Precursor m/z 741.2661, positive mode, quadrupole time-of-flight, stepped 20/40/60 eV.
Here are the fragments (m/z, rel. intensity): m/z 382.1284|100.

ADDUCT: [2M+Na]+
FORMULA: C20H17N5O2
FRAGMENTS: 382.1284 C20H17N5NaO2+
